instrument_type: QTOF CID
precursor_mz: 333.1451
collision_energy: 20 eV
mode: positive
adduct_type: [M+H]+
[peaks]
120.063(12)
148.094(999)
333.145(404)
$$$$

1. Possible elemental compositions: C10H26ClN4O4P (-0.6 ppm), C15H22F2N2O2S (+2.5 ppm), C15H25O6P (-3.2 ppm), C12H20F4N2O4 (+5.7 ppm), C11H25ClN2O7 (+8.4 ppm); 61 CHNOPSFCl formulas within 10 ppm
2. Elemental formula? C15H22F2N2O2S
3. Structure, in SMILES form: c1cccc(S(=O)(=O)NC2CCN(CC(F)F)CC2)c1CC
